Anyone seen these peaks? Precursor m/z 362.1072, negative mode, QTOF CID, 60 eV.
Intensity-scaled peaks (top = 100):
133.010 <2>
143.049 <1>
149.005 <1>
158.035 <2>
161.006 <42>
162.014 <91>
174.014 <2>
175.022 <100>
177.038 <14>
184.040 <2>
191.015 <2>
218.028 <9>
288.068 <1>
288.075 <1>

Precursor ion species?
[M-H]-
What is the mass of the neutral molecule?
363.1140
Determine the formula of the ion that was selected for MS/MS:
C18H20NO5S-
What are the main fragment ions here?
175.022 C10H7OS-; 162.014 C9H6OS-; 161.006 C9H5OS-
Can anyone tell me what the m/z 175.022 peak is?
C10H7OS-
The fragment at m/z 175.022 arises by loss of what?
C8H13NO4
Formula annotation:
C18H21NO5S
How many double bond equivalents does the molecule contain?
9
Which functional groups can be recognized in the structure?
carboxylic acid; amide; methoxy; benzene ring; thiophene
Assigned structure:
COc1ccc2sc(C(=O)N(CC(=O)O)C3CCOCC3)c(C)c2c1
